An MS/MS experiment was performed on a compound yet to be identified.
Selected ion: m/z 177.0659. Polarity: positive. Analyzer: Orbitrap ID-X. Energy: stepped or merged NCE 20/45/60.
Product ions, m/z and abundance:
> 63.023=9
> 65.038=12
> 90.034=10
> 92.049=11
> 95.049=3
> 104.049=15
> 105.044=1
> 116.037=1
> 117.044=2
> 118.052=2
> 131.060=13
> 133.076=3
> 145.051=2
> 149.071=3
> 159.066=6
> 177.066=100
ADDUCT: [M+H]+
FORMULA: C9H8N2O2
SMILES: Cn1cnc2cccc(C(=O)O)c21
